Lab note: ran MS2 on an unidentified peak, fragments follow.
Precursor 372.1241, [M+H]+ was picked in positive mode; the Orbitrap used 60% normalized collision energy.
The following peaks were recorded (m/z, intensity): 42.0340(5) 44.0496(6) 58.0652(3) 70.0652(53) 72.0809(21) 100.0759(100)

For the [M+H]+ case the neutral comes to 372.1241 - 1.0073 = 371.1168 Da.
Of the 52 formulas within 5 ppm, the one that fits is C17H23Cl2N3O2 (+0.2 ppm, RDBE 7).
Proposed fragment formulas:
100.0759 C5H10NO+, loss of C12H14Cl2N2O; methylene-morpholinium
72.0809 C4H10N+, loss of C13H14Cl2N2O2
70.0652 C4H8N+, loss of C13H16Cl2N2O2
58.0652 C3H8N+, loss of C14H16Cl2N2O2
44.0496 C2H6N+, loss of C15H18Cl2N2O2
42.0340 C2H4N+, loss of C15H20Cl2N2O2
Structural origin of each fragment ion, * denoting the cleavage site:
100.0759 *C1CN(C)CCO1
72.0809 *CCN(C)C*
70.0652 *CCN(C)C*
So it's CN1CCOC(C(=O)N2CCCN(c3ccc(Cl)c(Cl)c3)CC2)C1, which fits C17H23Cl2N3O2.
